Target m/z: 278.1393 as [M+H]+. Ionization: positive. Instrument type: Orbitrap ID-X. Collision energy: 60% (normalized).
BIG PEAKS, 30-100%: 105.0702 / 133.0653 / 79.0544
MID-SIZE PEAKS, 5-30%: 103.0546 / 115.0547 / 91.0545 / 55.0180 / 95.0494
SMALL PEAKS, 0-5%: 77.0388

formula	C15H19NO4
smiles	c1cccc(CC)c1C(=O)N1CCC(OC)(C(=O)O)C1
name	1-(2-ethylbenzoyl)-3-methoxypyrrolidine-3-carboxylic acid
